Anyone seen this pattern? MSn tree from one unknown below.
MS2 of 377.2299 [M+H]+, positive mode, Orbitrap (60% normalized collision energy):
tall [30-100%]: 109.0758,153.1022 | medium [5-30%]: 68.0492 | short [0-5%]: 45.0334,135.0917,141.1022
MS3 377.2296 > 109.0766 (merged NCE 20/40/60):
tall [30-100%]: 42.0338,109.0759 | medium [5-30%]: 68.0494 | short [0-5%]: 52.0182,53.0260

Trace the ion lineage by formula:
C18H29N6O3+ -(C12H20N4O3)-> C6H9N2+
- What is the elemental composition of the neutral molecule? C18H28N6O3
- Which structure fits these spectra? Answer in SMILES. Cc1nn(CCO)c(C)c1CNC1CCN(c2cc(=O)n(C)c(=O)n2C)C1
